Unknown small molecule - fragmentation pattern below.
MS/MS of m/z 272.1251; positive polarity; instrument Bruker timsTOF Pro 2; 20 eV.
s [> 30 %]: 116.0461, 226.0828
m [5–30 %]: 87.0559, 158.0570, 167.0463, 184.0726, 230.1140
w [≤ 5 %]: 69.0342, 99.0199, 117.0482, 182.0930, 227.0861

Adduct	[M+H]+
Formula	C11H17N3O5
Smiles	CCOC1COCC1NC(=O)Cn1nc(C)oc1=O
